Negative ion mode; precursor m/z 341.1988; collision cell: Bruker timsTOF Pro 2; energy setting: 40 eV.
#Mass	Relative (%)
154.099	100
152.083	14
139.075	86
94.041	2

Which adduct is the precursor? [M-H]-
Neutral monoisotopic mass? 342.2056
Based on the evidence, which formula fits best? C19H26N4O2
Write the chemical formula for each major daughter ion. 154.099 C7H12N3O-; 152.083 C7H10N3O-
Give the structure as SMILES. COCCc1cc(NC(=O)NCC2(C)Cc3ccccc3C2)n(C)n1
Best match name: 3-[3-(2-methoxyethyl)-1-methyl-1H-pyrazol-5-yl]-1-[(2-methyl-2,3-dihydro-1H-inden-2-yl)methyl]urea
